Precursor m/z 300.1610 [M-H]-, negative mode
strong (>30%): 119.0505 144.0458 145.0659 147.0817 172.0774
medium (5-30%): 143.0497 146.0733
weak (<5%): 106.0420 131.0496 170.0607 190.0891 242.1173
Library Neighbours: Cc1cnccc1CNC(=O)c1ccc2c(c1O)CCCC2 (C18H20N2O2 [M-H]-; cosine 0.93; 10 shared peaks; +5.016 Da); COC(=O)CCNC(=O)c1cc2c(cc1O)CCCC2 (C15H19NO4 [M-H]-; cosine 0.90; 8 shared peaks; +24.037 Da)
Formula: C18H23NO3
Groups: amide, phenol, benzene ring
Smiles: C1CCc2c(ccc(C(=O)NC3CC34CCOCC4)c2O)C1
Instrument: Bruker timsTOF Pro 2
Collision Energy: 60 eV
Ccs: 178.5
